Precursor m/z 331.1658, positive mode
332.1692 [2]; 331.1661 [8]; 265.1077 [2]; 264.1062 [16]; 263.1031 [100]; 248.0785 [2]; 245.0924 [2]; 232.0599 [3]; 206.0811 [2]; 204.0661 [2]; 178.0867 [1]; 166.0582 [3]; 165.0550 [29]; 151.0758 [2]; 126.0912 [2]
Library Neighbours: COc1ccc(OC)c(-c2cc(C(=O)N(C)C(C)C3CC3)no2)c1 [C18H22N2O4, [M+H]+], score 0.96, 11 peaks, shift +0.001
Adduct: [M+H]+
Formula: C18H22N2O4
Fragments: 263.1031 C13H15N2O4+
Groups: amide; methoxy; benzene ring
Smiles: COc1ccc(OC)c(-c2cc(C(=O)N(C)C3CCCC3)no2)c1
Name: N-cyclopentyl-5-(2,5-dimethoxyphenyl)-N-methyl-1,2-oxazole-3-carboxamide
Instrument: Bruker timsTOF Pro 2
Collision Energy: 20 eV
Ccs: 181.1
